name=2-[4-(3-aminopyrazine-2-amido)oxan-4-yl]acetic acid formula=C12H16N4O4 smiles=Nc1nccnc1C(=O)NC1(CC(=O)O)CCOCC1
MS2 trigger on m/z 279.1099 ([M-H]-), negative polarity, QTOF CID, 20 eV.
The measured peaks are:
[111.0452 | 2 / 119.0366 | 13 / 137.0472 | 100 / 141.0561 | 11 / 279.1102 | 67]
Ion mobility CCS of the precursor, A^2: 177.4
